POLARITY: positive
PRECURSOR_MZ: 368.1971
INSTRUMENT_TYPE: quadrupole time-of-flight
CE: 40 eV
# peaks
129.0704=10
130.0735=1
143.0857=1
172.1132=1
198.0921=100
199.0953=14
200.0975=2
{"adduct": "[M+H]+", "candidate_formulas": "C13H27ClFN7O2 (-0.2 ppm), C21H25N3O3 (+0.6 ppm), C14H30FN5OS2 (+6.1 ppm); 47 CHNOPSFCl formulas within 10 ppm", "formula": "C21H25N3O3", "fragments": "198.0921 C13H12NO+", "smiles": "Cc1cccc(-c2ccc(C(=O)NC3C(=O)NCC34CCOCC4)n2C)c1"}
